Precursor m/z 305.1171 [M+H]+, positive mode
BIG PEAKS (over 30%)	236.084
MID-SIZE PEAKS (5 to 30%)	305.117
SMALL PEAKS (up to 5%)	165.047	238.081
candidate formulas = C12H17F5O3 (+0.1 ppm), C15H17ClN4O (+2.4 ppm), C9H19ClF2N4O3 (-5.1 ppm); 52 CHNOPSFCl formulas within 10 ppm
formula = C15H17ClN4O
smiles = O=C(CCn1ccnn1)N1CCC(c2cccc(Cl)c2)C1
name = 1-[3-(3-chlorophenyl)pyrrolidin-1-yl]-3-(1H-1,2,3-triazol-1-yl)propan-1-one
instrument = Bruker timsTOF Pro 2
collision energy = 20 eV
ccs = 167.6
